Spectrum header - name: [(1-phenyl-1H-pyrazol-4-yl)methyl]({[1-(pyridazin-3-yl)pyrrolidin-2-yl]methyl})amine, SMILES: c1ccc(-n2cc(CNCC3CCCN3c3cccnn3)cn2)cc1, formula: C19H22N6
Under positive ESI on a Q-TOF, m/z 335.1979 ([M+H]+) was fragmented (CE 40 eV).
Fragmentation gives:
> 30 % | 157.0769
5–30 % | 162.1032, 130.0658, 128.0502
≤ 5 % | 156.0685, 142.0529, 117.0579
Collision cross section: 180.1
